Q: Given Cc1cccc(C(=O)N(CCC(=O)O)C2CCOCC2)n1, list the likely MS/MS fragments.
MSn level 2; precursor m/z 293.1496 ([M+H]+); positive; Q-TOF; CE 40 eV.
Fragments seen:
92.0500	100	C6H6N+
120.0450	44	C7H6NO+
149.0715	41	C8H9N2O+
137.0715	37	C7H9N2O+
119.0611	9	C7H7N2+
138.0555	8	C7H8NO2+
67.0547	3	C5H7+
65.0388	3	C5H5+
191.0810	3	C10H11N2O2+
Ion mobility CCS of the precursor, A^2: 165.8
